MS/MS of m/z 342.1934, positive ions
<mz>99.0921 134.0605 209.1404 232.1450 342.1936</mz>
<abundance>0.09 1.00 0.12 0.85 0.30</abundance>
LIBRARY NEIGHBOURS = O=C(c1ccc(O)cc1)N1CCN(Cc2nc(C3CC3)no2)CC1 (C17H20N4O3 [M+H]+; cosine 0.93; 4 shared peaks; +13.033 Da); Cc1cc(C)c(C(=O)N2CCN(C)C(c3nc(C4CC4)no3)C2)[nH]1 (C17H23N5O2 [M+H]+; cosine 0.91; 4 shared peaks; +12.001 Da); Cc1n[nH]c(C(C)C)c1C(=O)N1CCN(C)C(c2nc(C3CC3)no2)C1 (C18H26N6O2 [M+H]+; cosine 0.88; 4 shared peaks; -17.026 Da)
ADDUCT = [M+H]+
FORMULA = C18H23N5O2
FRAGMENTS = 232.1450 C13H18N3O+; 209.1404 C10H17N4O+; 134.0605 C8H8NO+
SMILES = Cc1cnccc1CC(=O)N1CCN(C)C(c2nc(C3CC3)no2)C1
INSTRUMENT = Bruker timsTOF Pro 2
COLLISION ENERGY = 20 eV
CCS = 184.7
